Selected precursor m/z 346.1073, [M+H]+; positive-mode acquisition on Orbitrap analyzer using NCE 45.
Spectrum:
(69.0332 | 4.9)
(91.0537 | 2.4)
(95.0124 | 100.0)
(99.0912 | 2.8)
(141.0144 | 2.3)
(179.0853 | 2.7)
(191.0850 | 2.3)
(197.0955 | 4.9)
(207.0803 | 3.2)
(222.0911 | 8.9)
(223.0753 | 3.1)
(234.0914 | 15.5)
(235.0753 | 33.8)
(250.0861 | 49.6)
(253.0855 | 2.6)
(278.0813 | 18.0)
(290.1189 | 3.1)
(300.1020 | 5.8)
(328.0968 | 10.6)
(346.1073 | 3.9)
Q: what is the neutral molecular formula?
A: C21H15NO4
Q: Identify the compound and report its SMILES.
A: Cc1cc(NC(=O)c2ccco2)ccc1-c1cc2ccccc2oc1=O
Q: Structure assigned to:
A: N-[3-methyl-4-(2-oxo-2H-chromen-3-yl)phenyl]-2-furamide
